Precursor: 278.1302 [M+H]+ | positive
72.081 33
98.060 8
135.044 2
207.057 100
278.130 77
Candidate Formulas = C15H20NO2P (-0.9 ppm), C14H16FN3O2 (+1.0 ppm), C16H20ClNO (-1.5 ppm), C11H20ClF4N (+3.2 ppm), C9H17ClFN7 (+4.1 ppm); 10 CHNOPSFCl formulas within 5 ppm
Formula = C14H16FN3O2
Smiles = O=C1NCCc2c1ccc(NC(=O)N1CCCC1)c2F
Instrument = Orbitrap ID-X
Collision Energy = 20% (normalized)
